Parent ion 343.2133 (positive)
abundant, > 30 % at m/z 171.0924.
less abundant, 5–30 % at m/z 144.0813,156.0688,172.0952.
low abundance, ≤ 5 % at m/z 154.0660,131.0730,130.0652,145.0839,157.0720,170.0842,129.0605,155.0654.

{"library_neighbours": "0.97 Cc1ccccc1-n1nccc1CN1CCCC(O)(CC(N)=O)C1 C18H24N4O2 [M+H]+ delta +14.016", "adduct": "[M+H]+", "formula": "C19H26N4O2", "rdbe": "9", "groups": "amide, alcohol, tertiary amine, benzene ring, piperidine, pyrazole", "smiles": "CNC(=O)CC1(O)CCCN(Cc2ccnn2-c2ccccc2C)C1", "instrument": "Bruker timsTOF Pro 2", "collision_energy": "40 eV", "ccs": "177.0"}
